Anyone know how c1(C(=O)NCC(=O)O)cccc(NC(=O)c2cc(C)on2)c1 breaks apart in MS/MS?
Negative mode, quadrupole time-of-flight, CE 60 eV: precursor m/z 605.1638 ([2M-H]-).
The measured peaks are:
82.030	456	C4H4NO-
118.031	999	C7H4NO-
147.056	60	C8H7N2O-
175.050	478	C9H7N2O2-
175.056	117
Collision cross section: 245.9
